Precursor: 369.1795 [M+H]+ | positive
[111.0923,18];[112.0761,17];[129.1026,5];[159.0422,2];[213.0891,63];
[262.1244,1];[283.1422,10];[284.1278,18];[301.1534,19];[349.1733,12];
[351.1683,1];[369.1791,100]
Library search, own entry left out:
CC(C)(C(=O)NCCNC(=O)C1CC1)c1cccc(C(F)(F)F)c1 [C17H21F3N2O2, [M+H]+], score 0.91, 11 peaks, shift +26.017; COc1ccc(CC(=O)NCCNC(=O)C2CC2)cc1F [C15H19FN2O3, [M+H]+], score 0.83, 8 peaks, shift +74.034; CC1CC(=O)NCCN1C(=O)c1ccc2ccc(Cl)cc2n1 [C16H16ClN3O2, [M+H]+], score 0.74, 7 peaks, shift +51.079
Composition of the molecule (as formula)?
C19H23F3N2O2
Annotated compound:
N-[2-(cyclopropylformamido)ethyl]-1-[3-(trifluoromethyl)phenyl]cyclopentane-1-carboxamide
Can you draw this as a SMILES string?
O=C(NCCNC(=O)C1(c2cccc(C(F)(F)F)c2)CCCC1)C1CC1
MS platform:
Bruker timsTOF Pro 2
Collision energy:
20 eV
Collision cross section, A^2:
189.2
